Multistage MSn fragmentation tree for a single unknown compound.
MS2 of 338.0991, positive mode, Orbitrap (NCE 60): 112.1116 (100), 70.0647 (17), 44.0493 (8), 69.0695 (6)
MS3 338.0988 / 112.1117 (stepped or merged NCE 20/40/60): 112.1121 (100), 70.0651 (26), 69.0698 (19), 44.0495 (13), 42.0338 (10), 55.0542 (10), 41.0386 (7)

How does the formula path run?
C15H20N3O2S2+, minus C8H6N2O2S2 gives C7H14N+
- Anyone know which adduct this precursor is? [M+H]+
- Which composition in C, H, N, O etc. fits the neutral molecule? C15H19N3O2S2
- Proper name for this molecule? 2-({5-[(4-methyl-1-piperidinyl)methyl]-1,3,4-oxadiazol-2-yl}sulfanyl)-1-(2-thienyl)ethanone
- Predicted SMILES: CC1CCN(Cc2nnc(SCC(=O)c3cccs3)o2)CC1
